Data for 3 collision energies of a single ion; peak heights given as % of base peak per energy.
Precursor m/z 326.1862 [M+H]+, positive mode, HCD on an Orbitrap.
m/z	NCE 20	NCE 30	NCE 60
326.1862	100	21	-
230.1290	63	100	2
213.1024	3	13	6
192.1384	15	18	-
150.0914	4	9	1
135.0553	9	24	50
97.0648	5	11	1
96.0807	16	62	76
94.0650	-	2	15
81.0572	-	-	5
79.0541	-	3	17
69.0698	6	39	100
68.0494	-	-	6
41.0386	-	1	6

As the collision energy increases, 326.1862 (C19H24N3O2+) gives way to 69.0698 (C5H9+) as the dominant ion.
{"fragments": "230.1290 C13H16N3O+, 213.1024 C13H13N2O+, 192.1384 C12H18NO+, 135.0553 C7H7N2O+, 97.0648 C6H9O+, 96.0807 C6H10N+, 94.0650 C6H8N+, 79.0541 C6H7+", "formula": "C19H23N3O2", "smiles": "O=C(C1CCCC1)N1CC2CCC2(Nc2nc3ccccc3o2)C1", "name": "N-{3-cyclopentanecarbonyl-3-azabicyclo[3.2.0]heptan-1-yl}-1,3-benzoxazol-2-amine"}
